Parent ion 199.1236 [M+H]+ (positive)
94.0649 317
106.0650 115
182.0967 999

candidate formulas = C10H15FN2O (-2.6 ppm), C13H14N2 (+3.2 ppm)
formula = C13H14N2
fragments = 182.0967 C13H12N+; 106.0650 C7H8N+; 94.0649 C6H8N+
class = Amines
smiles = NC(Cc1ccccn1)c1ccccc1
name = Lanicemine
instrument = Orbitrap ID-X
collision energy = NCE 20%
